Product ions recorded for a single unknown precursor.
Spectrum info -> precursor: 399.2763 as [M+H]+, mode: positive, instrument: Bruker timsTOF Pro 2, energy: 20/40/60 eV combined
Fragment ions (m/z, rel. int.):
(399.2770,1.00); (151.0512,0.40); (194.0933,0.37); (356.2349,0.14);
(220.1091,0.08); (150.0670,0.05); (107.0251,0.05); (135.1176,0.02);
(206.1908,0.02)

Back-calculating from [M+H]+, 399.2763 - 1.0073 yields a neutral mass of 398.2690 Da.
Neutral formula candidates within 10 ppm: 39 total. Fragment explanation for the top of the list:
C21H39N2O3P -2.0 ppm, 100%
C23H34N4O2 +2.1 ppm, 100%
C18H35ClN8 +4.3 ppm, 100%
C16H31FN10O +6.0 ppm, 100%
Fragment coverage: C23H34N4O2 equals C18H35ClN8. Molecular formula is C23H34N4O2 (+2.1 ppm, RDBE 9).
Formulas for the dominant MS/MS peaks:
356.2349 C21H30N3O2+, loss of C2H5N
220.1091 C11H14N3O2+, loss of C12H21N
194.0933 C9H12N3O2+, loss of C14H23N
151.0512 C7H7N2O2+, loss of C16H28N2
150.0670 C7H8N3O+, loss of C16H27NO
107.0251 C5H3N2O+, loss of C18H32N2O
Everything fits 1-[2-(adamantan-1-yl)ethyl]-4-{5H,6H,8H-imidazo[2,1-c][1,4]oxazine-2-carbonyl}piperazine, C23H34N4O2, SMILES O=C(c1cn2c(n1)COCC2)N1CCN(CCC23CC4CC(CC(C4)C2)C3)CC1.
This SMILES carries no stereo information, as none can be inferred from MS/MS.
